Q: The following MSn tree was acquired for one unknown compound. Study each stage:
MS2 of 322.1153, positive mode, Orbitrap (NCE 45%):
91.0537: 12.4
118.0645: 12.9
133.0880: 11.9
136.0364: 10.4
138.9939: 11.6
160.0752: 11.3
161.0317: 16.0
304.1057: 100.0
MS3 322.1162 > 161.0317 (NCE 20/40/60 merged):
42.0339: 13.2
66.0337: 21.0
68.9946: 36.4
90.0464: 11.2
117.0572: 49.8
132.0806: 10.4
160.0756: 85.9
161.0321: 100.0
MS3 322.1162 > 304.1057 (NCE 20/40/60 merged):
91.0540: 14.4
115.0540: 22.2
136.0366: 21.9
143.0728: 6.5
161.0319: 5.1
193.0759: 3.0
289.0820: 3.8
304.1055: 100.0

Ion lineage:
C16H15F3N3O+ -(C10H11NO)-> C6H4F3N2+
C16H15F3N3O+ -(H2O)-> C16H13F3N3+
Ionization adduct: [M+H]+
Molecular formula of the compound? C16H14F3N3O
SMILES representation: Cc1nc(C(=O)N2c3ccccc3CC2C)cc(C(F)(F)F)n1
